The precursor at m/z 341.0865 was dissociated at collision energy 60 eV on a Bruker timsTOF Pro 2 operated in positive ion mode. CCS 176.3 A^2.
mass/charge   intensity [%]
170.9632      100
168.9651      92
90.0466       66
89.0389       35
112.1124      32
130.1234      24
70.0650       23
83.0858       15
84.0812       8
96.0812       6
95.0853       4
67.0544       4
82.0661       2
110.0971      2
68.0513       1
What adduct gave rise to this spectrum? [M+H]+. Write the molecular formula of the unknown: C15H21BrN2O2. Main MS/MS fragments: 168.9651 C7H6Br+; 90.0466 C7H6+; 89.0389 C7H5+. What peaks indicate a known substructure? 84.0812 = tetrahydropyridinium (piperidine type). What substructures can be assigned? alcohol, urea, benzene ring, piperidine, aryl bromide. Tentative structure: CC1(CO)CCN(C(=O)NCc2ccc(Br)cc2)CC1.
